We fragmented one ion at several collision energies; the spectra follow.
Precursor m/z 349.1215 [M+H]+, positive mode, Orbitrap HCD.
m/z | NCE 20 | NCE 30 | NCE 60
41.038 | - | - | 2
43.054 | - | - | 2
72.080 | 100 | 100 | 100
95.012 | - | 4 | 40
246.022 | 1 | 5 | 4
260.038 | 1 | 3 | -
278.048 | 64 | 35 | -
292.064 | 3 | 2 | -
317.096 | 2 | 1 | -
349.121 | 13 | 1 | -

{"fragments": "278.048 C13H12NO4S+, 95.012 C5H3O2+, 72.080 C4H10N+", "formula": "C17H20N2O4S", "smiles": "COC(=O)c1c(NC(=O)c2ccco2)sc2c1CCN(C(C)C)C2"}
